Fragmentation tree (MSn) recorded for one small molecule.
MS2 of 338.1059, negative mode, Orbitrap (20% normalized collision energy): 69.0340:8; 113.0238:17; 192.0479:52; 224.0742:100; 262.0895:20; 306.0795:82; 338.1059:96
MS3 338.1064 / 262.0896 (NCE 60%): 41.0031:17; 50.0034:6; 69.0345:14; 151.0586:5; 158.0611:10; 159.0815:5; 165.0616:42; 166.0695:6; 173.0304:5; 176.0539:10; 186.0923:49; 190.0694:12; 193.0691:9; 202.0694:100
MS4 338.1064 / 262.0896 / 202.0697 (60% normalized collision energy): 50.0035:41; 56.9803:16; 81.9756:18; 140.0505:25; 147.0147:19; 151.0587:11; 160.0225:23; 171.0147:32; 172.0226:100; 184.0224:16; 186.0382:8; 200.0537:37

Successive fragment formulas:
C16H20NO5S-, minus C2H4O3 gives C14H16NO2S-, minus C2H4O2 gives C12H12NS-
Ionized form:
[M-H]-
Which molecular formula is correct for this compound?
C16H21NO5S
Which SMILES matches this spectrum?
COC(=O)c1c(NC(=O)CCCC(=O)O)sc2c1CCCCC2
